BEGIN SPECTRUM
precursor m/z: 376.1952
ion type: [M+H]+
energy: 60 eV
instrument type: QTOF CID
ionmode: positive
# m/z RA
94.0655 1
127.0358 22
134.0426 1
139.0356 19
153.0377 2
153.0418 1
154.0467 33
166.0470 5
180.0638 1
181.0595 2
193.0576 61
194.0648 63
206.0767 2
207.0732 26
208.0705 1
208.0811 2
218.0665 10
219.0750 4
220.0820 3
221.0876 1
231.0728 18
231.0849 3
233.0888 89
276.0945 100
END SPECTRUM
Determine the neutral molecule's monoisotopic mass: 375.1871
Which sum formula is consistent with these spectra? C19H23F2N5O
Elemental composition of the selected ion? C19H24F2N5O+
Output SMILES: NCC1CC(NC(=O)NC2CCc3nc(-c4ccc(F)cc4F)cn3C2)C1
